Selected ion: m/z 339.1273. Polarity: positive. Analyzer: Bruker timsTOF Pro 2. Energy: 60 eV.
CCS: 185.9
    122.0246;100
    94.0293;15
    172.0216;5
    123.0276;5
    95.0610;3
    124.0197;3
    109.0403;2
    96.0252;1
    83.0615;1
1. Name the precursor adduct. [M+H]+
2. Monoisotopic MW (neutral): 338.1190
3. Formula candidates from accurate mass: C10H20ClFN8S (-1.2 ppm), C14H24Cl2F4 (+2.7 ppm), C15H16F2N4O3 (+2.9 ppm), C12H21Cl2FN6 (+3.4 ppm), C10H17ClF2N8O (+5.4 ppm); 68 CHNOPSFCl formulas within 10 ppm
4. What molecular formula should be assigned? C15H16F2N4O3
5. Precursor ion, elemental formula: C15H17F2N4O3+
6. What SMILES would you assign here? Cn1cc(C2OCCC2NC(=O)c2ccc(OC(F)F)nc2)cn1
